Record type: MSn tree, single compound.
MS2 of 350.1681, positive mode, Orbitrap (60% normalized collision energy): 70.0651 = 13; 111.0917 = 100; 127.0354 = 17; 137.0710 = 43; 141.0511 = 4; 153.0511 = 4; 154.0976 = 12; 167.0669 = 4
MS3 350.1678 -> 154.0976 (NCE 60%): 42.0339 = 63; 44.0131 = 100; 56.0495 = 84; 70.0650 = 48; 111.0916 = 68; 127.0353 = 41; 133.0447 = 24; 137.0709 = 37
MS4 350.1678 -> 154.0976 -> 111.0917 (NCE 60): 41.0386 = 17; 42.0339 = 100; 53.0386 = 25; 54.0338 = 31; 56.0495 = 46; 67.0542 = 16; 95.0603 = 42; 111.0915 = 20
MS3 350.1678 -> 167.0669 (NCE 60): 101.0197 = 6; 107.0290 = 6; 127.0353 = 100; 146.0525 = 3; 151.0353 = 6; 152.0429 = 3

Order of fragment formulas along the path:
C18H22F2N3O2+ -(C11H10F2O)-> C7H12N3O+ -(CHNO)-> C6H11N2+
C18H22F2N3O2+ -(C8H13N3O2)-> C10H9F2+
{"adduct": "[M+H]+", "formula": "C18H21F2N3O2", "smiles": "C(=O)(NC1(c2ccc(F)cc2F)CCOCC1)c1c(C)nn(C)c1C"}
